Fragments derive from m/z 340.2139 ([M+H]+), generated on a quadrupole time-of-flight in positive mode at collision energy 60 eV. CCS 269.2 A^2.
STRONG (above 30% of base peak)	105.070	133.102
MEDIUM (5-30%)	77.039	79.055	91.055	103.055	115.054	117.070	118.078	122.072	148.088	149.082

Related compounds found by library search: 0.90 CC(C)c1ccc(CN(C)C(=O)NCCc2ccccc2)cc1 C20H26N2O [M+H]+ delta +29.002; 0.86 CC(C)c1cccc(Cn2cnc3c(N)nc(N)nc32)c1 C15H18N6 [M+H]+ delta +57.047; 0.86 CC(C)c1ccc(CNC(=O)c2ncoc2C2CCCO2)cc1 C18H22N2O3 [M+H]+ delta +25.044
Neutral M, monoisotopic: 339.2059
Formulas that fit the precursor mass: C11H27ClFN9 (+1.3 ppm), C19H25N5O (+2.1 ppm), C18H30ClN3O (-3.3 ppm), C16H31F2NO2S (+6.7 ppm), C16H29N5OS (-7.8 ppm); 21 CHNOPSFCl formulas within 10 ppm
Composition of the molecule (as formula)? C19H25N5O
Any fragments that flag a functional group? 91.055 = benzyl/tropylium; 77.039 = phenyl
What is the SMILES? Cc1cc(C)c(CNC(=O)N2CCN(c3ncccn3)CC2)c(C)c1
